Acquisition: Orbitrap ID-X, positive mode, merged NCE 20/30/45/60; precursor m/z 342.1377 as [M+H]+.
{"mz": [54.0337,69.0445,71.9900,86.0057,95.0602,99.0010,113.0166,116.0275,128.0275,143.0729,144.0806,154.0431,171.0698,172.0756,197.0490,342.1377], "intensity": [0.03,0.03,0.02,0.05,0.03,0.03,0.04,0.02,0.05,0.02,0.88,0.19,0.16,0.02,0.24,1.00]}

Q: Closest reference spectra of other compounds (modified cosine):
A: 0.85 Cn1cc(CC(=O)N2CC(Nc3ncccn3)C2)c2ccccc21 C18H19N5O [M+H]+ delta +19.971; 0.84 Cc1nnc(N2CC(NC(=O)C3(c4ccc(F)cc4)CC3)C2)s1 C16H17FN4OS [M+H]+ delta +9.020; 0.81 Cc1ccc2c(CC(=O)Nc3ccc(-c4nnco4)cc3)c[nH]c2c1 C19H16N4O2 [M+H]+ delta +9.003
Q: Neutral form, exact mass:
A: 341.1310
Q: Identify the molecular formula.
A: C17H19N5OS
Q: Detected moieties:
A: amide; benzene ring; indole
Q: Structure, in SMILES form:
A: Cc1nnc(N2CC(NC(=O)Cc3cn(C)c4ccccc34)C2)s1
Q: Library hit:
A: N-[1-(5-methyl-1,3,4-thiadiazol-2-yl)azetidin-3-yl]-2-(1-methyl-1H-indol-3-yl)acetamide
